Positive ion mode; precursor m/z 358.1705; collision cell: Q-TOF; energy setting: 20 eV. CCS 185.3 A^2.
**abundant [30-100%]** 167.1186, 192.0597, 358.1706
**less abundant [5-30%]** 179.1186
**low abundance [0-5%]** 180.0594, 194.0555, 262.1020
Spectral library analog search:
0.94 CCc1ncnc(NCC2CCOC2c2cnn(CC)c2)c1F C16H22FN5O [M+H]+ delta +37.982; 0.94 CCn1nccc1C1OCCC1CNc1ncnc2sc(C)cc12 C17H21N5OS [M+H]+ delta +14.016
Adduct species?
[M+H]+
So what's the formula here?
C18H23N5OS
Key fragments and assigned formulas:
192.0597 C9H10N3S+, 180.0594 C8H10N3S+, 179.1186 C10H15N2O+, 167.1186 C9H15N2O+
Determine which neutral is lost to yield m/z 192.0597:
C9H14N2O
Sum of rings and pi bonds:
10
Inferred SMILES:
CCc1nc(NCC2CCOC2c2ccnn2CC)c2ccsc2n1
